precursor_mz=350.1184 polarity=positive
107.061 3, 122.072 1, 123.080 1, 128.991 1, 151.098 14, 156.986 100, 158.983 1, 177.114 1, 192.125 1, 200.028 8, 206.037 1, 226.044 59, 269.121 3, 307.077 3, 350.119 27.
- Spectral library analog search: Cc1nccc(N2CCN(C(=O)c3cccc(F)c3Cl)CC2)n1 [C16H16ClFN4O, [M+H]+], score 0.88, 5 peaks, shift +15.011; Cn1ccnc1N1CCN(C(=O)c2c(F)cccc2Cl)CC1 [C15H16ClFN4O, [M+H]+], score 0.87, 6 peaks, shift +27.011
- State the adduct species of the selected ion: [M+H]+
- Candidate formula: C16H17ClFN5O
- Ring/double-bond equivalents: 10
- What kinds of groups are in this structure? amide; benzene ring; piperazine; pyrimidine; aryl fluoride; aryl chloride
- Best-matching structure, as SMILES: c1c(NC)ncnc1N1CCN(C(=O)c2c(F)cccc2Cl)CC1
- MS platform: Bruker timsTOF Pro 2
- Which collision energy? 40 eV
- CCS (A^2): 183.5
